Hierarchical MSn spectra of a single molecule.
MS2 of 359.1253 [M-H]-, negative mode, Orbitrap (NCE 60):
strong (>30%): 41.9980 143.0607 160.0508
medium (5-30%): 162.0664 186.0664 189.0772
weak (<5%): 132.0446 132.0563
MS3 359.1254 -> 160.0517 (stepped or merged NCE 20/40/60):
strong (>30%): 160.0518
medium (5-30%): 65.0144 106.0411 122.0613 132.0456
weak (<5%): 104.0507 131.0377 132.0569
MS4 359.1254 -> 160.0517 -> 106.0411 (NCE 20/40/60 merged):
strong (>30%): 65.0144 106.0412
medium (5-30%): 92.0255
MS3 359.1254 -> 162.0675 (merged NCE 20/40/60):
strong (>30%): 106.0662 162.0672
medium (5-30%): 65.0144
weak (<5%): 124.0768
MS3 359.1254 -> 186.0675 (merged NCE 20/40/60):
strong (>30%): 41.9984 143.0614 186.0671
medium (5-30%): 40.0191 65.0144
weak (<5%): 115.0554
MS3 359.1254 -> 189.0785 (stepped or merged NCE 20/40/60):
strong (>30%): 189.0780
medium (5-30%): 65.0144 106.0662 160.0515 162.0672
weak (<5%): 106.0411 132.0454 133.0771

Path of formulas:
C19H15N6O2- -(C11H9N3O)-> C8H6N3O- -(C3H2O)-> C5H4N3-
C19H15N6O2- -(C11H7N3O)-> C8H8N3O-
C19H15N6O2- -(C9H7N3O)-> C10H8N3O-
C19H15N6O2- -(C10H6N2O)-> C9H9N4O-
What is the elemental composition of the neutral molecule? C19H16N6O2
What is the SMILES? O=C(c1cc(-c2ccccc2)n[nH]1)N1CCc2nc3cc[nH]n3c(=O)c2C1
